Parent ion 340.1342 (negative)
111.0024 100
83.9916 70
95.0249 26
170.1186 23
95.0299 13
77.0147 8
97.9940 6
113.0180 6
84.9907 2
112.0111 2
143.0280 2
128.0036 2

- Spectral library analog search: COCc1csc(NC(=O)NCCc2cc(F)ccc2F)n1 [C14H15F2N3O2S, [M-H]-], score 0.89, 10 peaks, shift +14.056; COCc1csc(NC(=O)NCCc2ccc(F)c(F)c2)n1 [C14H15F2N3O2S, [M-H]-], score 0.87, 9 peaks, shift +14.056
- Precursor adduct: [M-H]-
- How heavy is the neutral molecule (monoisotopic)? 341.1409
- Write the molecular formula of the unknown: C15H23N3O4S
- Fragment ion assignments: 170.1186 C9H16NO2-, 111.0024 C4H3N2S-, 83.9916 C3H2NS-
- Structural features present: carboxylic acid, methoxy, urea, thiazole
- Tentative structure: N(C(=O)Nc1nc(COC)cs1)C(C)C1CC(C(=O)O)C1(C)C
- Instrument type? Bruker timsTOF Pro 2
- Collision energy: 60 eV
- CCS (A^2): 187.7
